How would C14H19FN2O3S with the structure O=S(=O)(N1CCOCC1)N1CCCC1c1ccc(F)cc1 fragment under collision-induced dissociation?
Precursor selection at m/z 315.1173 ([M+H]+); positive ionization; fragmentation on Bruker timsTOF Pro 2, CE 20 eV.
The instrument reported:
149.0767 999
315.1178 344
219.0804 154
84.0447 96
228.0496 72
179.0488 72
167.0490 49
164.0873 46
150.0224 41
86.0603 36
109.0452 32
135.0606 31
88.0758 27
Collision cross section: 159.1
